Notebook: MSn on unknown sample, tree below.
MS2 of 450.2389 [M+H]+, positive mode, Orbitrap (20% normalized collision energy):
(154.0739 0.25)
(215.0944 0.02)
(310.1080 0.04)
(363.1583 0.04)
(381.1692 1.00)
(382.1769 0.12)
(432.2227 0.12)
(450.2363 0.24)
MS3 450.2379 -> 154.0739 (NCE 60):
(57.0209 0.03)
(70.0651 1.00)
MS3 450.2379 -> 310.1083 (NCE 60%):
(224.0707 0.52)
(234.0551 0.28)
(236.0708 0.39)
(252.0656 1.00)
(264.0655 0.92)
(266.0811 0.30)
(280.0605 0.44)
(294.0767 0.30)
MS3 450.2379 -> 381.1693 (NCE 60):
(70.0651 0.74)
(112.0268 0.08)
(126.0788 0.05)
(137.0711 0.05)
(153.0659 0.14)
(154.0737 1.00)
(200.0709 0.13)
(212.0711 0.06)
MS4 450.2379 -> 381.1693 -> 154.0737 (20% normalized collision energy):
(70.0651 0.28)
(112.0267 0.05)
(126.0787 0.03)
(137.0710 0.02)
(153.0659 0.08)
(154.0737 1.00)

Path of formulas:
C26H32N3O4+ -(C19H22NO2)-> C7H10N2O2+
C26H32N3O4+ -(C5H9)-> C21H23N3O4+ -(C14H13NO2)-> C7H10N2O2+
FORMULA: C26H31N3O4
CLASS: Benzopyrans / 1-benzopyrans
SMILES: C=CC(C)(C)C1(CC2NC(=O)C3CCCN3C2=O)C(=O)Nc2cc3c(cc21)C=CC(C)(C)O3
NAME: Asperversiamide H
MAIN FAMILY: Trichocomaceae
